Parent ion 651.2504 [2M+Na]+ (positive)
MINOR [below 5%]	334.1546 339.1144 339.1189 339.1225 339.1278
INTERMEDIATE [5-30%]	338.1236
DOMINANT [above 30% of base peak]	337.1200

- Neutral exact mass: 314.1300
- what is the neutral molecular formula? C14H22N2O4S
- MS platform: Bruker timsTOF Pro 2
- Which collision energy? stepped 20/40/60 eV
- CCS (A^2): 247.7
